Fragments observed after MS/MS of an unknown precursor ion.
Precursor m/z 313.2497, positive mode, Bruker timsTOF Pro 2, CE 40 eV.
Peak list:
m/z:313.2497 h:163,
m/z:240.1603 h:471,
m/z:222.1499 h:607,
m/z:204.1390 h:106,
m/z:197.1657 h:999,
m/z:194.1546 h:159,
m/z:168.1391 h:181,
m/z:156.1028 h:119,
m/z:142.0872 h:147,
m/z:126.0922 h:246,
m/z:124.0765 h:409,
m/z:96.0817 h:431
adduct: [M+H]+
formula: C17H32N2O3
smiles: CC(C)N(C)C(=O)C1CCN(CC(O)C2(O)CCCC2)CC1
